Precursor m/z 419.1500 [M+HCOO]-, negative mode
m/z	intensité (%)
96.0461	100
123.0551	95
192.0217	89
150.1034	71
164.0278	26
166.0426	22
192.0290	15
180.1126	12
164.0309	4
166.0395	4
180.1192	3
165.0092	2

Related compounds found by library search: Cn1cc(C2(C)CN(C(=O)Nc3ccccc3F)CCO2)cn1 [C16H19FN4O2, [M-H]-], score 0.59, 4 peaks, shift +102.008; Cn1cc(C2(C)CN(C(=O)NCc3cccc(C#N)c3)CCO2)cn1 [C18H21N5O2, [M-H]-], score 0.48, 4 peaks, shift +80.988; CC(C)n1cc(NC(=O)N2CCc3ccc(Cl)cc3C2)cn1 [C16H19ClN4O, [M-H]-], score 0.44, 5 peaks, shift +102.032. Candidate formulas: C16H32ClFO2S2 (+0.5 ppm), C19H23ClN4O2 (+2.3 ppm), C9H21ClF2N10O2 (+3.3 ppm), C14H23ClF4N4O (+5.7 ppm), C16H23FN2O7 (+7.7 ppm); 103 CHNOPSFCl formulas within 10 ppm. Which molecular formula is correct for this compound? C19H23ClN4O2. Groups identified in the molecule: urea; benzene ring; morpholine; pyrazole; aryl chloride. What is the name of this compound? N-[(1R,2S)-2-(4-chlorophenyl)cyclopropyl]-2-methyl-2-(1-methyl-1H-pyrazol-4-yl)morpholine-4-carboxamide. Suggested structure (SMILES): Cn1cc(C2(C)CN(C(=O)NC3CC3c3ccc(Cl)cc3)CCO2)cn1. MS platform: Bruker timsTOF Pro 2. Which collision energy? 40 eV. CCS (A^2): 202.1.
